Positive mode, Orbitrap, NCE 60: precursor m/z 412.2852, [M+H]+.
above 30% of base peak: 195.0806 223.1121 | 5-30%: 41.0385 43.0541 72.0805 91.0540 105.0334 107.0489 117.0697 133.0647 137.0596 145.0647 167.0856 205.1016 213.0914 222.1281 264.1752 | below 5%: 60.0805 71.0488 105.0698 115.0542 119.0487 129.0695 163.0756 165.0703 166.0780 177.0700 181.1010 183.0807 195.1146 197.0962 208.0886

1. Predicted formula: C26H37NO3
2. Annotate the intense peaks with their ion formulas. 223.1121 C16H15O+, 195.0806 C14H11O+, 91.0540 C7H7+
3. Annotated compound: Fesoterodine
4. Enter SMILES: CC(C)C(=O)Oc1ccc(CO)cc1C(CCN(C(C)C)C(C)C)c1ccccc1
